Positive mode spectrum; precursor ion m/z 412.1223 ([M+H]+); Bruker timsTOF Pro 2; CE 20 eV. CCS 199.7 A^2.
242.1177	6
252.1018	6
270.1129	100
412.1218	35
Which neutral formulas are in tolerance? C22H21NO5S (+2.4 ppm), C20H23F2NO2S2 (+2.9 ppm), C13H27ClFNO8S (+4.9 ppm), C20H20F3NO3S (+8.3 ppm); 190 CHNOPSFCl formulas within 10 ppm
Composition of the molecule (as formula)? C22H21NO5S
Top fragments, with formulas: 270.1129 C16H16NO3+; 252.1018 C16H14NO2+; 242.1177 C15H16NO2+
Rings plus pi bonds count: 13
Please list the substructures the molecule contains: amide, sulfone, methoxy, benzene ring, furan
Give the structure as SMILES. COc1ccc2c(c1)CCCN2C(=O)c1ccc(CS(=O)(=O)c2ccccc2)o1
